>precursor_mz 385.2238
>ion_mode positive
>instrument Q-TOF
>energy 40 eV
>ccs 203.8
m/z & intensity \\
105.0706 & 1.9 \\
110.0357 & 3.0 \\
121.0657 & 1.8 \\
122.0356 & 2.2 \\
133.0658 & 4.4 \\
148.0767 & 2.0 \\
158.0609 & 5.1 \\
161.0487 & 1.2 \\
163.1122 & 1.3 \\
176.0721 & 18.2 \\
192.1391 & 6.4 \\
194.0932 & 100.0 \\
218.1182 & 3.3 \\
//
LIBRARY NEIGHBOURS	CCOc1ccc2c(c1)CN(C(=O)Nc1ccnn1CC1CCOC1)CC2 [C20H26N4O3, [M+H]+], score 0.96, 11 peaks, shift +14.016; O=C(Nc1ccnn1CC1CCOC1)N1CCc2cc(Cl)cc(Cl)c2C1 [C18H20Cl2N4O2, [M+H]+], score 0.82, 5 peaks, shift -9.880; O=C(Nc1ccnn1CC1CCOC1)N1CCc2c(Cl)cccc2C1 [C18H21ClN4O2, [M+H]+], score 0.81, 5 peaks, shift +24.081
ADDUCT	[M+H]+
NEUTRAL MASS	384.2161
FORMULA	C21H28N4O3
FRAGMENTS	194.0932 C9H12N3O2+; 192.1391 C12H18NO+; 176.0721 C10H10NO2+
GROUPS	urea; benzene ring; pyrazole
SMILES	CCCOc1ccc2c(c1)CCN(C(=O)Nc1ccnn1CC1CCOC1)C2
